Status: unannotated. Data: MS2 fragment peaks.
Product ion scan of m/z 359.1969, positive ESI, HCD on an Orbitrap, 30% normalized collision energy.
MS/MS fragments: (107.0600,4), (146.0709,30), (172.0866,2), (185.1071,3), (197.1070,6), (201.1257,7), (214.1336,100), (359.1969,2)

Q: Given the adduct [M+H]+, what is the neutral mass? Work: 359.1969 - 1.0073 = 358.1896 Da.
Candidates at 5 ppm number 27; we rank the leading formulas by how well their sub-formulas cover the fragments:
C21H22N6 -2.7 ppm, 100%
C11H28FN6O4P +0.7 ppm, 72%
C15H26F4N2O3 +4.7 ppm, 71%
C13H26N8O2S -0.9 ppm, 27%
C14H27N6O3P +3.9 ppm, 27%
Top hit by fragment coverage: C21H22N6 [-2.7 ppm, RDBE 14]
Interpretation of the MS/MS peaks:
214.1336 C13H16N3+, loss of C8H7N3
201.1257 C12H15N3+, loss of C9H8N3
197.1070 C13H13N2+, loss of C8H10N4
185.1071 C12H13N2+, loss of C9H10N4
146.0709 C8H8N3+, loss of C13H15N3
107.0600 C6H7N2+, loss of C15H16N4
Fragment-to-structure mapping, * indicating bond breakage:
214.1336 *CNc1cnn(-c2ccccc2C)c1CC
201.1257 *Nc1cnn(-c2ccccc2C)c1CC
185.1071 *c1cnn(-c2ccccc2C)c1CC
146.0709 *c1ncnn1-c1ccccc1
The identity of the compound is CCc1c(NCc2ncnn2-c2ccccc2)cnn1-c1ccccc1C, formula C21H22N6.
